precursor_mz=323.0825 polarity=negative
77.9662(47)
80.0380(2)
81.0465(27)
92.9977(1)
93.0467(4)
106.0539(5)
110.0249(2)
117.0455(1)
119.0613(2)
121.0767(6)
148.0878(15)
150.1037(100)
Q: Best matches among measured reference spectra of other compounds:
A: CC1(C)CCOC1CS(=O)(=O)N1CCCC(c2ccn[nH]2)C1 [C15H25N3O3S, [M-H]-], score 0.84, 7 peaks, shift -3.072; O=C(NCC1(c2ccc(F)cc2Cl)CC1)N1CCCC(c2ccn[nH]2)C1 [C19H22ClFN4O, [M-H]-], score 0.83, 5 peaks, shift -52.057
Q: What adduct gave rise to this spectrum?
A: [M-H]-
Q: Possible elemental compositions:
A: C13H16N4O4S (+1.7 ppm), C16H13ClN6 (+2.3 ppm), C10H15ClF2N6O2 (-4.7 ppm), C11H19ClFN4O2P (-6.3 ppm), C13H17ClN6S (-8.1 ppm); 72 CHNOPSFCl formulas within 10 ppm
Q: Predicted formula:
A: C13H16N4O4S
Q: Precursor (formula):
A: C13H15N4O4S-
Q: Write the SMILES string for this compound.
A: NS(=O)(=O)c1cc(C(=O)N2CCCC(c3ccn[nH]3)C2)co1
Q: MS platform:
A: Bruker timsTOF Pro 2
Q: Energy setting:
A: 60 eV
Q: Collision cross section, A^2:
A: 166.4
